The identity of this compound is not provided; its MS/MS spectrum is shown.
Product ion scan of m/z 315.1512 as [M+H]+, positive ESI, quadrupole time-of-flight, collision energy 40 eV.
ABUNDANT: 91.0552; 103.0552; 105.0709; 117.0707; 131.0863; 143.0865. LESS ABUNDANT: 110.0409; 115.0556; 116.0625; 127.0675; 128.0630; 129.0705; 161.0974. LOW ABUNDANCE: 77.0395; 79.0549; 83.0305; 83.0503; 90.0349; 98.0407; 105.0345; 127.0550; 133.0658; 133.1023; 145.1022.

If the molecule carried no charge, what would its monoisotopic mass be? 314.1431. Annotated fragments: 127.0675 C6H8FN2+, 116.0625 C9H8+, 110.0409 C6H5FN+. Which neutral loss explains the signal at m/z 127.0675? C12H12O2. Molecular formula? C18H19FN2O2. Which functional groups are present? amide; benzene ring; pyridine; aryl fluoride. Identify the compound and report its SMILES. n1cc(F)cc(CNC(=O)C2(c3ccccc3)CCOCC2)c1.
